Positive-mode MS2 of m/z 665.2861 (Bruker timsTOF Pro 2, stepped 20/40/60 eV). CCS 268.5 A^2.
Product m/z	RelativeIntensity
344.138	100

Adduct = [2M+Na]+
Neutral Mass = 321.1477
Formula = C19H19N3O2
Fragments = 344.138 C19H19N3NaO2+
Groups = amide; benzene ring
Smiles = CCCc1nc(C(NC(=O)c2ccccc2)c2ccccc2)no1
Name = N-[phenyl(5-propyl-1,2,4-oxadiazol-3-yl)methyl]benzamide
